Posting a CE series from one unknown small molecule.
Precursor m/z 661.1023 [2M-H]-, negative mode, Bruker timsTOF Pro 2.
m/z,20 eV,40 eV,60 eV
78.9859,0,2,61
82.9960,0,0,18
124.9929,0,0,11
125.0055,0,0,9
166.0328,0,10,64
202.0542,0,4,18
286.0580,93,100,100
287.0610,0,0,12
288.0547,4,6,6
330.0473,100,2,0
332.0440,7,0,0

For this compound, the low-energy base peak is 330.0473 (C13H16NO5S2-) and the high-energy base peak is 286.0580 (C12H16NO3S2-).
fragments: 330.0473 C13H16NO5S2-; 286.0580 C12H16NO3S2-; 202.0542 C8H12NO3S-; 166.0328 C8H8NOS-; 82.9960 C4H3S-; 78.9859 CH3O2S-
formula: C13H17NO5S2
name: 5-[cyclopropyl(1-methanesulfonylpropan-2-yl)carbamoyl]thiophene-2-carboxylic acid
smiles: CC(CS(C)(=O)=O)N(C(=O)c1ccc(C(=O)O)s1)C1CC1
